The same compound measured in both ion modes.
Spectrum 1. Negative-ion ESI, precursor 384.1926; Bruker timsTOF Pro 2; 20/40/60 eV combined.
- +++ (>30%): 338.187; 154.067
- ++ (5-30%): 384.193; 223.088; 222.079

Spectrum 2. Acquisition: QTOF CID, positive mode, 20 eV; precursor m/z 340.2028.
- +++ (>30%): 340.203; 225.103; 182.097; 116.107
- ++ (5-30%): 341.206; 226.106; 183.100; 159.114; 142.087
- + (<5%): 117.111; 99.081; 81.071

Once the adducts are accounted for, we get 339.1944 from 384.1926 as [M+HCOO]-; 339.1955 from 340.2028 as [M+H]+.
1. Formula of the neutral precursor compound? C20H25N3O2
2. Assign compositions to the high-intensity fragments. from the [M+HCOO]- precursor, 338.187 C20H24N3O2-, 223.088 C14H11N2O-, 154.067 C11H8N-
3. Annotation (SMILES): CC(NC(=O)NCCC1CCCO1)c1ccc(-c2cccnc2)cc1
